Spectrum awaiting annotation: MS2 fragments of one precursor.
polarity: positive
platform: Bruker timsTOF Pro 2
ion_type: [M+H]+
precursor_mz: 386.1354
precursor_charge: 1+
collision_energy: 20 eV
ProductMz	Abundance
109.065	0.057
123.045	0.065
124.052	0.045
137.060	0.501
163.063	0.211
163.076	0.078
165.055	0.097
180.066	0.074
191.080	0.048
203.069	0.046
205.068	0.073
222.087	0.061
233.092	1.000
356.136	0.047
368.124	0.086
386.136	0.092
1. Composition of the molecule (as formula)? C19H19N3O6
2. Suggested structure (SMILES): c1cc(OC)ccc1OCC(=O)Nc1nonc1-c1ccc(OC)c(OC)c1
